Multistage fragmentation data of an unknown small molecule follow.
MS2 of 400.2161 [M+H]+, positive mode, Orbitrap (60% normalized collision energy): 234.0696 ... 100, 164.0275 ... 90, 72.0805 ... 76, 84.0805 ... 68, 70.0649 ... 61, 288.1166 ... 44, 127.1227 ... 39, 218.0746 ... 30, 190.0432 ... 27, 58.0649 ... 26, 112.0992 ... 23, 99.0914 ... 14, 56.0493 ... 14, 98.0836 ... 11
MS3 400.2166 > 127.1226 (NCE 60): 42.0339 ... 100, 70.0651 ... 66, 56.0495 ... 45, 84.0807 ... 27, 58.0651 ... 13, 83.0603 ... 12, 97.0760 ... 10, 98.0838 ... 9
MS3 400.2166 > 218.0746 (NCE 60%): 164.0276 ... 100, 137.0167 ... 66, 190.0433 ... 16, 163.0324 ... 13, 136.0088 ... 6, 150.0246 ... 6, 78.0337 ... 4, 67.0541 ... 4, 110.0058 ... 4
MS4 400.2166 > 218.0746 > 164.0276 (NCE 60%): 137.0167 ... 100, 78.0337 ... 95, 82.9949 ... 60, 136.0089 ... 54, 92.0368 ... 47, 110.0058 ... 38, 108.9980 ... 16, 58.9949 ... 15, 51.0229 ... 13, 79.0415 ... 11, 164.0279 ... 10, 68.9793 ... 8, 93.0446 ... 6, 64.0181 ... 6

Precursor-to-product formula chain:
C21H30N5OS+ -(C14H15N3OS)-> C7H15N2+
C21H30N5OS+ -(C10H18N2O)-> C11H12N3S+ -(C4H6)-> C7H6N3S+
formula	C21H29N5OS
smiles	CCN1CCN(CC#CCOC2CCN(c3nc4cnccc4s3)CC2)CC1
